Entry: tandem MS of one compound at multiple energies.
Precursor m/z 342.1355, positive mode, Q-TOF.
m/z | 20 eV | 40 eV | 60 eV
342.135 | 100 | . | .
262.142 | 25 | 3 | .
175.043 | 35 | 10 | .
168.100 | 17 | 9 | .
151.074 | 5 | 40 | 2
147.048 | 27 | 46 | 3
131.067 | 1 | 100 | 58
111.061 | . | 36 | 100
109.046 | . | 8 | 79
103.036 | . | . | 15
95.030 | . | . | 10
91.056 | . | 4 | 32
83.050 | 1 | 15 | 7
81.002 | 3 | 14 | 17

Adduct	[M+H]+
Fragments	262.142 C13H19F3NO+, 175.043 C7H11O3S+, 168.100 C7H13F3N+, 151.074 C7H10F3+, 147.048 C6H11O2S+, 131.067 C7H9F2+, 103.036 C5H5F2+, 83.050 C5H7O+
Formula	C14H22F3NO3S
Smiles	CS(=O)(=O)CC1(CC(=O)NC2CCC(C(F)(F)F)CC2)CC1
